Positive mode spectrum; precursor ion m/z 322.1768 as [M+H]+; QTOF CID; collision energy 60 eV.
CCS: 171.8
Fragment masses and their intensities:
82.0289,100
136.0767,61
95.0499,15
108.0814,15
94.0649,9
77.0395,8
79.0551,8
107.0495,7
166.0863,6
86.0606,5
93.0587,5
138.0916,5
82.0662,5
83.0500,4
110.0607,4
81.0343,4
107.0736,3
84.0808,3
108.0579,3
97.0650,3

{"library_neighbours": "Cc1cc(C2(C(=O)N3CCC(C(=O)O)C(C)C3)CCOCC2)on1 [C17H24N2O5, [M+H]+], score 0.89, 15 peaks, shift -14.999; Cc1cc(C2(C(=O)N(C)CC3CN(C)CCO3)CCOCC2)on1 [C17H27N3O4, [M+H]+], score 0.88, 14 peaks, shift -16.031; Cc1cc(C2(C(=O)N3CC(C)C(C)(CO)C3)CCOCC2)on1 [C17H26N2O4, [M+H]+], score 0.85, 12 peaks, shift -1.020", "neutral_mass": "321.1689", "candidate_formulas": "C16H23N3O4 (+2.1 ppm), C11H24ClN7O2 (+4.7 ppm), C16H26ClF2NO (+7.6 ppm); 26 CHNOPSFCl formulas within 10 ppm", "formula": "C16H23N3O4", "fragments": "136.0767 C8H10NO+; 95.0499 C6H7O+; 82.0289 C4H4NO+", "smiles": "Cc1cc(C2(C(=O)N3CCCNC(=O)C3C)CCOCC2)on1"}
